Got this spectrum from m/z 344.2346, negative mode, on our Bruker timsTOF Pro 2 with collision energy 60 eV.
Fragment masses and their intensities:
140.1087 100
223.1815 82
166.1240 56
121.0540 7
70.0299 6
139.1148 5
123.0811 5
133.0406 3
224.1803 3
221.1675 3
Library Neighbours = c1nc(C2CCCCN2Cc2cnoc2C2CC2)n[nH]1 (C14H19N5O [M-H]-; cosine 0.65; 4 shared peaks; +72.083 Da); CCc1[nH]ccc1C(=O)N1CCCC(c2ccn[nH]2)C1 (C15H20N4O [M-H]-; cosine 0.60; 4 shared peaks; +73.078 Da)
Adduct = [M-H]-
Candidate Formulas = C20H31N3O2 (+0.7 ppm), C10H29F2N9O2 (+1.9 ppm), C15H32ClN7 (+3.2 ppm); 13 CHNOPSFCl formulas within 10 ppm
Formula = C20H31N3O2
Precursor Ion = C20H30N3O2-
Rdbe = 7
Smiles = Cc1ccc(O)c(CN2CCC(NC(=O)CC3CCCCC3)CC2)n1
